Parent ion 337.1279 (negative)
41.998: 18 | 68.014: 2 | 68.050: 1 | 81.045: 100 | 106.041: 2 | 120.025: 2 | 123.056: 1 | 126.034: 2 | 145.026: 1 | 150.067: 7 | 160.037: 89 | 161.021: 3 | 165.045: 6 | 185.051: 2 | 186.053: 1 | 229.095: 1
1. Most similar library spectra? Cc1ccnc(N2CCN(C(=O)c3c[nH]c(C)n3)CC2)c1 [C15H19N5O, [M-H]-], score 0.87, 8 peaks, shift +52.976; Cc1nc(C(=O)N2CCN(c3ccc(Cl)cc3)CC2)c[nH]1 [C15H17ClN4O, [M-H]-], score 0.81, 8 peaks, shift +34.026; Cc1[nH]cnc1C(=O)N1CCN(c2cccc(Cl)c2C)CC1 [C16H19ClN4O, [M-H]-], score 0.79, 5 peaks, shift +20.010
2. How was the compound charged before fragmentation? [M-H]-
3. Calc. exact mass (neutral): 338.1354
4. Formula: C16H17F3N4O
5. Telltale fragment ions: 41.998 = cyanate
6. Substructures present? amide; aniline nitrogen; benzene ring; piperazine; imidazole; trifluoromethyl
7. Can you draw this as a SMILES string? Cc1ncc(C(=O)N2CCN(c3cccc(C(F)(F)F)c3)CC2)[nH]1
8. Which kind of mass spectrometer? Orbitrap ID-X
9. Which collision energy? NCE 60
